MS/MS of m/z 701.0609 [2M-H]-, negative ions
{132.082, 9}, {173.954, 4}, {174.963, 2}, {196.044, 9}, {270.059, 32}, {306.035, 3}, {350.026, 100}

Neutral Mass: 351.0332
Formula: C16H14ClNO4S
Fragments: 350.026 C16H13ClNO4S-; 270.059 C15H12NO2S-; 196.044 C9H10NO2S-; 132.082 C9H10N-
Groups: carboxylic acid, aniline nitrogen, sulfonamide, benzene ring, aryl chloride
Smiles: O=C(O)c1ccc(Cl)c(S(=O)(=O)Nc2ccc3c(c2)CCC3)c1
Instrument: Bruker timsTOF Pro 2
Collision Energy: 20/40/60 eV combined
Ccs: 245.8
